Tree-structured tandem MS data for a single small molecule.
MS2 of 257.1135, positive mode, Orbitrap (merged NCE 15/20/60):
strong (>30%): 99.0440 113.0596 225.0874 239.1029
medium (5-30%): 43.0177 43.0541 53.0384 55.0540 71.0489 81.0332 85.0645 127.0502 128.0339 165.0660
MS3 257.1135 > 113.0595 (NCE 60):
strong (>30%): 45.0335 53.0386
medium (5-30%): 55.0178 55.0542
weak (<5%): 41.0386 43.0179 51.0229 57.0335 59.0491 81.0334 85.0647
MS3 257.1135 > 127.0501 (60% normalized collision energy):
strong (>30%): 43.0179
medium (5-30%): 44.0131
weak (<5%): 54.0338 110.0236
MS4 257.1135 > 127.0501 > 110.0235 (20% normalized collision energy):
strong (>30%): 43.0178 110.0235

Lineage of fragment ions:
C11H17N2O5+ -(C5H8N2O3)-> C6H9O2+
C11H17N2O5+ -(C6H10O3)-> C5H7N2O2+ -(H3N)-> C5H4NO2+
Determine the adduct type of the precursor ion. [M+H]+
Top-ranked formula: C11H16N2O5
Canonical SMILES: COCC(C)(CC(=O)O)NC(=O)c1cc(C)on1
